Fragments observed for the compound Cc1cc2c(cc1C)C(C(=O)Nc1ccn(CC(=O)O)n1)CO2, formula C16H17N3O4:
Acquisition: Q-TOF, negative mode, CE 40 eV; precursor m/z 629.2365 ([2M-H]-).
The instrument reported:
ProductMz	abundance
96.0583	3
161.0640	6
190.0864	70
270.1238	11
314.1149	100
